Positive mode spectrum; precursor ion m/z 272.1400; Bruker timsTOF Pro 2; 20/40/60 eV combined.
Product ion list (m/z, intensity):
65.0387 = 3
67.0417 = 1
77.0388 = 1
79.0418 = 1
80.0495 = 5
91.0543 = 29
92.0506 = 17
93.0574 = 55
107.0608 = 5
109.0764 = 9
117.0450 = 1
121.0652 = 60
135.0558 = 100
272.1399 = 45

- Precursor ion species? [M+H]+
- Calc. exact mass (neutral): 271.1321
- Which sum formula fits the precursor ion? C15H18N3O2+
- Major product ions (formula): 135.0558 C7H7N2O+, 121.0652 C8H9O+, 93.0574 C6H7N+, 92.0506 C6H6N+, 91.0543 C7H7+
- Write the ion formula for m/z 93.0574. C6H7N+
- what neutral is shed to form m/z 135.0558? C8H11NO
- Diagnostic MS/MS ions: 91.0543 = benzyl/tropylium
- Best-fit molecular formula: C15H17N3O2
- What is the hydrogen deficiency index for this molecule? 9
- Functional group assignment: methoxy; urea; benzene ring; pyridine
- Identify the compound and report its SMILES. COc1ccccc1CNC(=O)NCc1cccnc1
